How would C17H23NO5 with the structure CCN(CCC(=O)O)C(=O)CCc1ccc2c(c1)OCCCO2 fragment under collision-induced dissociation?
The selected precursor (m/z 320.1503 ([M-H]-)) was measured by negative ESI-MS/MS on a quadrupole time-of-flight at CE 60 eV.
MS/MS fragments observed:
m/z, I(rel), assignment
93.0341, 3, C6H5O-
107.0494, 6, C7H7O-
116.0720, 5, C5H10NO2-
119.0507, 14, C8H7O-
121.0287, 5, C7H5O2-
131.0513, 4, C9H7O-
132.0584, 18, C9H8O-
134.0479, 3, 
135.0456, 20, C8H7O2-
145.0665, 6, C10H9O-
147.0826, 12, C10H11O-
159.0815, 100, C11H11O-
248.1245, 3, 
Ion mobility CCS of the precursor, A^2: 182.7
